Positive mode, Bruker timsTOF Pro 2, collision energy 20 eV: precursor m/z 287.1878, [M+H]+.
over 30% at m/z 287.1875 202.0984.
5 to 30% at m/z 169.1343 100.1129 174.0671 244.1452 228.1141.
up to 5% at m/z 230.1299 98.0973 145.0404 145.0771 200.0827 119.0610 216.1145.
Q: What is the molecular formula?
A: C16H22N4O
Q: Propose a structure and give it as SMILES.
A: CCCN1CCCN(C(=O)c2nc3ccccc3[nH]2)CC1
